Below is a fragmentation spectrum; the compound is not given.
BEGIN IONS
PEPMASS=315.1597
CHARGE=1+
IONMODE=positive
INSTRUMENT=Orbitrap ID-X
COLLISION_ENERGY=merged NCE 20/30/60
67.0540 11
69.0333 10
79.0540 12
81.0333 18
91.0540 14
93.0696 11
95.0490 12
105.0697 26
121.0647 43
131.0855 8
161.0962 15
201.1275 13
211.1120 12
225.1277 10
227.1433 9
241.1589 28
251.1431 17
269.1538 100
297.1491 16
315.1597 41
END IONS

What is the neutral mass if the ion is [M+H]+? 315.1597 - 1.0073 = 314.1524 Da.
5 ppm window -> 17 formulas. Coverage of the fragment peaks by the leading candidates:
C12H22N6O2S -0.2 ppm, 77%
C16H23FO5 -1.7 ppm, 77%
C19H22O4 +2.0 ppm, 100%
C14H23ClN4O2 +4.7 ppm, 88%
Only C19H22O4 explains m/z 251.1431, assigning it to C18H19O+; C14H23ClN4O2 does not.
On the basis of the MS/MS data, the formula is C19H22O4 (+2.0 ppm; 9 rings and double bonds).
Annotated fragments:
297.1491 C19H21O3+, loss of water (H2O)
269.1538 C18H21O2+, loss of CH2O2
251.1431 C18H19O+, loss of CH4O3
241.1589 C17H21O+, loss of C2H2O3
161.0962 C11H13O+, loss of C8H10O3
121.0647 C8H9O+, loss of C11H14O3
105.0697 C8H9+, loss of C11H14O4
91.0540 C7H7+, loss of C12H16O4
81.0333 C5H5O+, loss of C14H18O3
Q: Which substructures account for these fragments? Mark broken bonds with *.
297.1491 *CC1(C(=O)C(*)c2ccoc2)C(C)CCC2C(C)=CC(=O)CC21
121.0647 *CC1C(C)=CC(=O)CC1*
What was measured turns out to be CC1=CC(=O)CC2C1CCC(C)C21COC(c2ccoc2)C1=O, i.e. C19H22O4.
Class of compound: Prenol lipids / Diterpenoids
